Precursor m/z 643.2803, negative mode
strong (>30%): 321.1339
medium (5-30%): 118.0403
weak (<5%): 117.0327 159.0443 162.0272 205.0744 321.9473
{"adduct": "[2M-H]-", "neutral_mass": "322.1430", "formula": "C18H18N4O2", "fragments": "321.1339 C18H17N4O2-, 118.0403 C6H4N3-, 117.0327 C8H5O-", "smiles": "Cc1ccccc1C1CN(C(=O)c2ccc3nc[nH]c3n2)CCO1", "instrument": "Bruker timsTOF Pro 2", "collision_energy": "60 eV", "ccs": "239.9"}
